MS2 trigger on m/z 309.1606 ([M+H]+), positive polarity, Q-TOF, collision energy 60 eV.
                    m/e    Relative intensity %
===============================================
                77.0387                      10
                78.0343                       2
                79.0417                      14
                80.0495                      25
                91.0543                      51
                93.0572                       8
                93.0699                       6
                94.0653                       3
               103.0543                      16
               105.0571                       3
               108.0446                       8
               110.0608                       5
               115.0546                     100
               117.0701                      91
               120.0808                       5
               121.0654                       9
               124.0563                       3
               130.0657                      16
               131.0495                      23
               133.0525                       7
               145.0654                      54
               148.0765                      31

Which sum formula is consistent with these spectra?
C19H20N2O2
Assigned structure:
O=C(NC1CCOC1c1cccnc1)c1ccc2c(c1)CCC2
